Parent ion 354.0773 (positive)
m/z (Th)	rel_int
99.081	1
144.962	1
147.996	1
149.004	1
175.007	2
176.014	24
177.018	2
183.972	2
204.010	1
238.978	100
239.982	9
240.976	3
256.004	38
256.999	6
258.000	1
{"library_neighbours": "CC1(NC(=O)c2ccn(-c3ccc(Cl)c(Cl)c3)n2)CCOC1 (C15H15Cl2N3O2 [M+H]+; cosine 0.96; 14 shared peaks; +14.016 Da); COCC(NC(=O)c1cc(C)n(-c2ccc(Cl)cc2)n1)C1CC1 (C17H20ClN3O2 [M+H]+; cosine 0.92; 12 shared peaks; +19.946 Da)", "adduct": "[M+H]+", "neutral_mass": "353.0698", "candidate_formulas": "C7H19Cl2FN7O2P (+0.4 ppm), C16H17Cl2N3O2 (+0.7 ppm), C12H15N7O2S2 (-8.0 ppm), C12H21ClN3O3PS (-8.4 ppm); 118 CHNOPSFCl formulas within 10 ppm", "formula": "C16H17Cl2N3O2", "precursor_ion": "C16H18Cl2N3O2+", "smiles": "CC1(NC(=O)c2ccn(-c3ccc(Cl)c(Cl)c3)n2)CCOCC1", "instrument": "Bruker timsTOF Pro 2", "collision_energy": "stepped 20/40/60 eV", "ccs": "183.8"}
